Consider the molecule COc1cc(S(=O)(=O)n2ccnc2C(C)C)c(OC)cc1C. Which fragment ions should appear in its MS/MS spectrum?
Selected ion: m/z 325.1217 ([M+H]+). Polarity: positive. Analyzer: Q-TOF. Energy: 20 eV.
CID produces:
- over 30%: 123.0809 [C8H11O+] 151.0760 [C9H11O2+] 167.0710 215.0380 [C9H11O4S+] 325.1222 [C15H21N2O4S+]
- 5 to 30%: 91.0542 [C7H7+] 119.0496 [C8H7O+] 121.0650 [C8H9O+]
- up to 5%: 93.0700 [C7H9+] 108.0572 [C7H8O+] 139.0759 [C8H11O2+] 217.0352
CCS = 170.4
